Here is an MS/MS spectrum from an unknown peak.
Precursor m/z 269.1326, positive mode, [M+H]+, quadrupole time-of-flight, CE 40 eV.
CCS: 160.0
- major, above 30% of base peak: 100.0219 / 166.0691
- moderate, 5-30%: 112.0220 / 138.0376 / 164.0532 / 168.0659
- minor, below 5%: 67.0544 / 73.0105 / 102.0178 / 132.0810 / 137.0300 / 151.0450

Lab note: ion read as [M+H]+, so M = 269.1326 - 1.0073 = 268.1253 Da.
Searched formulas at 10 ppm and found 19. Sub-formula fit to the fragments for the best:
C10H21FN2O3S -1.4 ppm, 22%
C11H14F2N6 +1.9 ppm, 3%
C13H20N2O2S +2.9 ppm, 96%
C8H21ClN6S +6.1 ppm, 22%
C10H18F2N2O4 +6.9 ppm, 4%
m/z 166.0691 fits C9H12NS+ from C13H20N2O2S but has no sub-formula in C8H21ClN6S.
Final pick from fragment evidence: C13H20N2O2S, at +2.9 ppm, RDBE 5.
Fragment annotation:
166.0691 C9H12NS+, loss of C4H9NO2
164.0532 C9H10NS+, loss of C4H11NO2
151.0450 C8H9NS+, loss of C5H12NO2
138.0376 C7H8NS+, loss of C6H13NO2
137.0300 C7H7NS+, loss of C6H14NO2
112.0220 C5H6NS+, loss of C8H15NO2
100.0219 C4H6NS+, loss of C9H15NO2
Cleavage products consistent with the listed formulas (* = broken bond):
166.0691 *C1(c2nc(C)cs2)CCCC1
164.0532 *C1(c2nc(C)cs2)CCCC1
151.0450 *c1csc(C2(*)CCCC2)n1
100.0219 *c1nc(C)cs1
Note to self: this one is CCOCC(=O)NC1(c2nc(C)cs2)CCCC1, C13H20N2O2S.
